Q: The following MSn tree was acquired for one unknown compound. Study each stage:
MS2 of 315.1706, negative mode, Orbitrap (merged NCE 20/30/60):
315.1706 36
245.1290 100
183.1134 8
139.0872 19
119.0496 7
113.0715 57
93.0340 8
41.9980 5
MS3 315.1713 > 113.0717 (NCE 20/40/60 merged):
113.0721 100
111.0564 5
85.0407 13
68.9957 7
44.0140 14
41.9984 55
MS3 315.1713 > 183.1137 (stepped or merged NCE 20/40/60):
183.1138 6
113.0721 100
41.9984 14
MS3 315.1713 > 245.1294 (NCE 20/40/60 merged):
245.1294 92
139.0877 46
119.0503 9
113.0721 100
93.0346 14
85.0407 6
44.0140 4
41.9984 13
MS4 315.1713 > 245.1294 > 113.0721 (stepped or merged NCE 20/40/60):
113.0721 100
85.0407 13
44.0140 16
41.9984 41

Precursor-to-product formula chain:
C18H23N2O3- -(C13H14O2)-> C5H9N2O-
C18H23N2O3- -(C9H8O)-> C9H15N2O2-
C18H23N2O3- -(C4H6O)-> C14H17N2O2- -(C9H8O)-> C5H9N2O-
Which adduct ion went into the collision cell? [M-H]-
Deduce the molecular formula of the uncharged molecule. C18H24N2O3
What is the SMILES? CCCC(=O)N1CCCC1C(=O)NC1COc2ccccc2C1
